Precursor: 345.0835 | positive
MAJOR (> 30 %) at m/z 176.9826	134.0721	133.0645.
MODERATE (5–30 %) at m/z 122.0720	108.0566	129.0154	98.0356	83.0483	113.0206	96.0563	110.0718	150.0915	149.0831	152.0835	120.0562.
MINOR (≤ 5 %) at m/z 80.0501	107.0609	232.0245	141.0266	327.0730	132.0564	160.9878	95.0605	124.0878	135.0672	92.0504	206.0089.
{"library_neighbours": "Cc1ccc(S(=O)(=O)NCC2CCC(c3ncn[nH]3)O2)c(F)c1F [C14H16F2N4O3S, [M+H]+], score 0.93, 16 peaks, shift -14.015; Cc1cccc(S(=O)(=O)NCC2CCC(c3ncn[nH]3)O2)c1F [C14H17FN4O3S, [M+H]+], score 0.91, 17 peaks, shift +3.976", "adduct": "[M+H]+", "candidate_formulas": "C8H9F5N8O2 (-1.9 ppm), C13H14F2N4O3S (+2.2 ppm), C7H17Cl2F3N6O2 (+5.8 ppm), C11H13F5N4OS (+9.3 ppm); 111 CHNOPSFCl formulas within 10 ppm", "formula": "C13H14F2N4O3S", "precursor_ion": "C13H15F2N4O3S+", "fragments": "327.0730 C13H13F2N4O2S+; 232.0245 C9H8F2NO2S+; 176.9826 C6H3F2O2S+; 120.0562 C6H6N3+; 113.0206 C6H3F2+; 110.0718 C5H8N3+; 107.0609 C6H7N2+; 83.0483 C5H7O+", "neutral_losses": "H2O (water) to 327.0730", "groups": "sulfonamide; benzene ring; aryl fluoride", "smiles": "C1(c2ncn[nH]2)CCC(CNS(=O)(=O)c2ccc(F)cc2F)O1", "instrument": "Bruker timsTOF Pro 2", "collision_energy": "40 eV", "ccs": "172.0"}
